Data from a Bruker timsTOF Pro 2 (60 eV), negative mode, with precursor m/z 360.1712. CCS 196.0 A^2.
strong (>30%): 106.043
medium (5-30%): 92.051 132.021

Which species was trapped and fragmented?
[M-H]-
Assigned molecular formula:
C22H23N3O2
List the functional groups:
amide, methoxy, benzene ring, pyrazole
Q: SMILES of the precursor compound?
COc1ccc(CC(=O)Nc2c(C)c(C3CC3)nn2-c2ccccc2)cc1
